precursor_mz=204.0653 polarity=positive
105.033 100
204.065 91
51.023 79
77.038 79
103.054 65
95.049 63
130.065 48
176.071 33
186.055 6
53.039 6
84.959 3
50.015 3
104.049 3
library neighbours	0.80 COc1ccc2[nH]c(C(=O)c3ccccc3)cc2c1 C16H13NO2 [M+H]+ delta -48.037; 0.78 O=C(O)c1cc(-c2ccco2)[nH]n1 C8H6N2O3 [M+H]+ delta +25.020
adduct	[M+H]+
neutral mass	203.0582
candidate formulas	C11H9NO3 (-1.1 ppm), C6H10ClN5O (+3.1 ppm), C5H10N5O2P (+4.0 ppm); 4 CHNOPSFCl formulas within 5 ppm
formula	C11H9NO3
diagnostic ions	77.038 = phenyl
smiles	Cc1nc(C(=O)O)c(-c2ccccc2)o1
instrument	Orbitrap ID-X, MSn scans merged into one pseudo-MS2
collision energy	stepped or merged NCE 20/40/45/60
